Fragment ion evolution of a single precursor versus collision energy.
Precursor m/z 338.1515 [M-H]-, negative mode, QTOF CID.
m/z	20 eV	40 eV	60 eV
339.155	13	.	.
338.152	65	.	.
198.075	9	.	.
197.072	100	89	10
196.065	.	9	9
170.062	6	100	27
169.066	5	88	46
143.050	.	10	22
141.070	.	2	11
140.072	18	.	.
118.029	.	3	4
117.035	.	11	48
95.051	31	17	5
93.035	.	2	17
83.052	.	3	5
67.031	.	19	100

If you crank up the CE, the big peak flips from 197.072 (C12H9N2O-) to 67.031 (C3H3N2-).
fragments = 197.072 C12H9N2O-; 170.062 C11H8NO-; 143.050 C10H7O-; 140.072 C7H10NO2-; 117.035 C8H5O-; 95.051 C6H7O-; 93.035 C6H5O-; 67.031 C3H3N2-
formula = C19H21N3O3
smiles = O=C(NCC1CCCC1O)c1oc2ccccc2c1Cn1cccn1
name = N-{[(1S,2R)-2-hydroxycyclopentyl]methyl}-3-[(1H-pyrazol-1-yl)methyl]-1-benzofuran-2-carboxamide
